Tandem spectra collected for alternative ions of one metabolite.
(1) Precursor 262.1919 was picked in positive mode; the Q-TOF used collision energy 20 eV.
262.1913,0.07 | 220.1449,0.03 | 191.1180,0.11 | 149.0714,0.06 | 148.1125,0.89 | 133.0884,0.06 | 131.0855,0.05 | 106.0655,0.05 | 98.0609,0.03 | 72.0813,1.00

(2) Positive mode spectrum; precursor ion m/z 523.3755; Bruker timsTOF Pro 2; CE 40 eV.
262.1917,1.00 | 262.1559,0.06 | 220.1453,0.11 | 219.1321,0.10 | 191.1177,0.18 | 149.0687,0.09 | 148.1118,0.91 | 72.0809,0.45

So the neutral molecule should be 261.1846 from 262.1919 as [M+H]+, 261.1841 from 523.3755 as [2M+H]+.
1. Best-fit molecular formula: C15H23N3O
2. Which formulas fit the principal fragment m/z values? from the [2M+H]+ precursor, 262.1917 C15H24N3O+; 220.1453 C12H18N3O+; 191.1177 C11H15N2O+; 148.1118 C10H14N+; 72.0809 C4H10N+
3. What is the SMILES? CC(C)Nc1cccc(CNC(=O)N(C)C2CC2)c1
